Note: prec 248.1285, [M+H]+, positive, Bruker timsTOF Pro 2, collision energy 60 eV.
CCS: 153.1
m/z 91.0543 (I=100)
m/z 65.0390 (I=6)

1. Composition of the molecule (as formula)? C14H17NO3
2. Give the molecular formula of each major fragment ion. 91.0543 C7H7+
3. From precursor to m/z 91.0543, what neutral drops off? C7H11NO3
4. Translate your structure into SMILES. O=C(O)C1CC1C(=O)NCCCc1ccccc1
